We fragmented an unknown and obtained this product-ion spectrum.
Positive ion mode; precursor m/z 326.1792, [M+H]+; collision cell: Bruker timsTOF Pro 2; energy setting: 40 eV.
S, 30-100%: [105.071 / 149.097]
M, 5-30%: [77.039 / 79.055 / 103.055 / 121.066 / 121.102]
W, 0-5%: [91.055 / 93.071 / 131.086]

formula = C17H27NO3S
smiles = CCOc1cc(C)ccc1CNC1CCCCC1S(C)(=O)=O
name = N-[(2-ethoxy-4-methylphenyl)methyl]-2-methanesulfonylcyclohexan-1-amine
